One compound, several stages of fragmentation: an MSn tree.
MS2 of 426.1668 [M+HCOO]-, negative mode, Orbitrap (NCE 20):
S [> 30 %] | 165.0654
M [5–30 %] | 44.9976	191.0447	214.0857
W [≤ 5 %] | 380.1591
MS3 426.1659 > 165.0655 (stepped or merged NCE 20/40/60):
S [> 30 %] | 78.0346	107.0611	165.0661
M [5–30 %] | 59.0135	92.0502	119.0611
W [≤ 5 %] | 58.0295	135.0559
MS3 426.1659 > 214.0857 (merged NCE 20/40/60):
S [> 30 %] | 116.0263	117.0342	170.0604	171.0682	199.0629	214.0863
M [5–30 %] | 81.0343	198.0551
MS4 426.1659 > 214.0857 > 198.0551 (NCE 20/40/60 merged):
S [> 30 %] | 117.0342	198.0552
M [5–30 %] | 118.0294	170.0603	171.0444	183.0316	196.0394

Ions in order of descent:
C22H24N3O6- -(C9H12N2O4)-> C13H12NO2- -(CH4)-> C12H8NO2-
{"formula": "C21H23N3O4", "smiles": "COc1ccc(C2C(C(=O)NCc3ccncc3)OCC(=O)N2C2CC2)cc1"}
